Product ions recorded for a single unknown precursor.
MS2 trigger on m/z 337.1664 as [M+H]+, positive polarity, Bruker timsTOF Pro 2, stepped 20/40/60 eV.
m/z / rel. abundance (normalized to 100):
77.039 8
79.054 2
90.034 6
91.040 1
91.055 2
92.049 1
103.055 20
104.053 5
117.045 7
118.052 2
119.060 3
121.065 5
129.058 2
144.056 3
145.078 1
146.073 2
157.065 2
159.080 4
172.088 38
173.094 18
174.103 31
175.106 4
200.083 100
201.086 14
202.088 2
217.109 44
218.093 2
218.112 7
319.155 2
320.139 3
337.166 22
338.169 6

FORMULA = C19H20N4O2
SMILES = CCc1nc(-c2ccc(C(=O)NC(CO)c3ccccc3)cc2)n[nH]1
NAME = 4-(5-ethyl-1H-1,2,4-triazol-3-yl)-N-(2-hydroxy-1-phenylethyl)benzamide
